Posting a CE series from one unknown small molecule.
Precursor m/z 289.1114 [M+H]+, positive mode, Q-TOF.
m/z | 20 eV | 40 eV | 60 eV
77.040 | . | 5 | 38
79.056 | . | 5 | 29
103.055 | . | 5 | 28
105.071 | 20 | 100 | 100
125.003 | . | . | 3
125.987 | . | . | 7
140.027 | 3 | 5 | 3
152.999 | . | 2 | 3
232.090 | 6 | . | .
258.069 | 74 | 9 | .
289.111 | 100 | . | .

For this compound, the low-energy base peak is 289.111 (C16H18ClN2O+) and the high-energy base peak is 105.071 (C8H9+).
Assigned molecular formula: C16H17ClN2O. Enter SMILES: CNC(=O)c1ccc(NCc2cccc(C)c2)cc1Cl.
